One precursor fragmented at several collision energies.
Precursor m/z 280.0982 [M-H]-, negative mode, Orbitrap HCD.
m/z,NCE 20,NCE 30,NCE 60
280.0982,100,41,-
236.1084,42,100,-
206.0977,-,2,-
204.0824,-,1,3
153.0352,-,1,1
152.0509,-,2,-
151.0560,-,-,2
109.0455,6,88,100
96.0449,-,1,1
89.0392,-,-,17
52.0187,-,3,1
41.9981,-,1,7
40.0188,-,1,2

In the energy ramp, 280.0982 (C14H15FNO4-) starts as the base peak and 109.0455 (C7H6F-) ends as it.
Molecular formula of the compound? C14H16FNO4
Inferred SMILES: Cc1cc(F)ccc1C(=O)NC1(C(=O)O)CCOCC1
